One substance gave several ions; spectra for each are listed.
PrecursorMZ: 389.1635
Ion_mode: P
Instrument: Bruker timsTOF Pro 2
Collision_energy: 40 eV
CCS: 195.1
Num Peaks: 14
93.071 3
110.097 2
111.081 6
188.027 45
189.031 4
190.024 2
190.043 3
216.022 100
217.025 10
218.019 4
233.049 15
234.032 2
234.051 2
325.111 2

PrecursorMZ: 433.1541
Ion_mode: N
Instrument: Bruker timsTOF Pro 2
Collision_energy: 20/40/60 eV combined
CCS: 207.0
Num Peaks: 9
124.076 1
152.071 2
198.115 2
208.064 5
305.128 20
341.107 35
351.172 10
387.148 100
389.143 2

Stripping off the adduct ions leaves 388.1562 from 389.1635 as [M+H]+, 388.1559 from 433.1541 as [M+HCOO]-.
FORMULA	C21H25ClN2O3
FRAGMENTS	from the [M+HCOO]- precursor, 387.148 C21H24ClN2O3-; 351.172 C21H23N2O3-; 341.107 C19H18ClN2O2-; 208.064 C13H8N2O-
SMILES	N(CC1(O)CC(OCC)C1(C)C)C(=O)c1cc(-c2ccccn2)ccc1Cl
